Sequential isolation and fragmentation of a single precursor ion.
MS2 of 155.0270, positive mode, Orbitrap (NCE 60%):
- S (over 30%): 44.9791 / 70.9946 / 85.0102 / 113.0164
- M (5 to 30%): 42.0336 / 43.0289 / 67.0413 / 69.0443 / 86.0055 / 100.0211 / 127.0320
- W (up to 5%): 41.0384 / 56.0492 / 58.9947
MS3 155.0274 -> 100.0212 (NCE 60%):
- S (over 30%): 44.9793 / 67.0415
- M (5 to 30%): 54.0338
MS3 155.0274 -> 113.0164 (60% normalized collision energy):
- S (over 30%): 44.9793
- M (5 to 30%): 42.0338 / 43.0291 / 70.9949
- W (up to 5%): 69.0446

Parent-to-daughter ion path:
C6H7N2OS+ -(C2HNO)-> C4H6NS+
C6H7N2OS+ -(C2H2O)-> C4H5N2S+
Q: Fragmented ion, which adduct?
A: [M+H-H2O]+
Q: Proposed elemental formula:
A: C6H8N2O2S
Q: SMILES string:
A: Nc1nc(CCC(=O)O)cs1
